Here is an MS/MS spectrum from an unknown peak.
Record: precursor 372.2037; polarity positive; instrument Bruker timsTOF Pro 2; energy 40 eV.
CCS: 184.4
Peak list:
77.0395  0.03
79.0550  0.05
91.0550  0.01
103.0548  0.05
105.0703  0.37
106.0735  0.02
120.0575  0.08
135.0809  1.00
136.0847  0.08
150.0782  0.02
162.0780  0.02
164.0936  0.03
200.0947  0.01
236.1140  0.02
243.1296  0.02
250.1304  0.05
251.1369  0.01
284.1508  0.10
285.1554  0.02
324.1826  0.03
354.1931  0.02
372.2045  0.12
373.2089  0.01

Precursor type [M+H]+; M(neutral) = 372.2037 - 1.0073 = 371.1964 Da.
Considering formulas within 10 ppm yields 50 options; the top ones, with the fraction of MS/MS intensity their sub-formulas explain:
C16H26FN5O4 -1.2 ppm, 93%
C19H25N5O3 +1.8 ppm, 97%
C13H26N9O2P +4.6 ppm, 93%
C16H29N5O3S -7.2 ppm, 91%
Top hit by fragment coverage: C19H25N5O3 [+1.8 ppm, RDBE 10]
Proposed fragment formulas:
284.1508 C15H18N5O+, loss of C4H8O2
250.1304 C11H16N5O2+, loss of C8H10O
135.0809 C9H11O+, loss of C10H15N5O2
105.0703 C8H9+, loss of C11H17N5O3
103.0548 C8H7+, loss of C11H19N5O3
79.0550 C6H7+, loss of C13H19N5O3
Fragment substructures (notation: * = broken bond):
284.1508 *n1cnc2c(N(C)CCc3ccccc3OC)ncnc21
250.1304 *CN(C)c1ncnc2c1ncn2C(CO)C(C)O
135.0809 *CCc1ccccc1OC
105.0703 *CCc1ccccc1*
The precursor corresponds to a C19H25N5O3 species with structure COc1ccccc1CCN(C)c1ncnc2c1ncn2C(CO)C(C)O.
